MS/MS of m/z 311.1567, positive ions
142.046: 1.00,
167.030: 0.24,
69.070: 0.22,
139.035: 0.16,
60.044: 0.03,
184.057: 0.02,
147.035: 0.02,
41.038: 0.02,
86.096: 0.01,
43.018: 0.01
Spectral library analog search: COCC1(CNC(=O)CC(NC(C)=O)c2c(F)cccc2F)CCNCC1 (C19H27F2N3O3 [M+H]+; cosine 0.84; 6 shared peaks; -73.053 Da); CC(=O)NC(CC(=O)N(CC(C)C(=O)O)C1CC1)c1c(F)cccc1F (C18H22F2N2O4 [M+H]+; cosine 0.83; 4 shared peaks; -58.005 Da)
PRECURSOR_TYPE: [M+H]+
Which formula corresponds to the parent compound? C16H20F2N2O2
Identify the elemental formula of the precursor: C16H21F2N2O2+
Putative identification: N-cyclopentyl-3-(2,6-difluorophenyl)-3-acetamidopropanamide
Propose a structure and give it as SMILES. CC(=O)NC(CC(=O)NC1CCCC1)c1c(F)cccc1F
Instrument: Orbitrap ID-X
Collision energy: NCE 60%
